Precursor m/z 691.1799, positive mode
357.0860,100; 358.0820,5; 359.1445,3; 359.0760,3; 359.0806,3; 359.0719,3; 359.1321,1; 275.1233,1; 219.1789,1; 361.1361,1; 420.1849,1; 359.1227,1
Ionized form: [2M+Na]+
Neutral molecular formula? C17H16F2N2OS
Instrument: Bruker timsTOF Pro 2
Energy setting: 40 eV
Collision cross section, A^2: 267.3
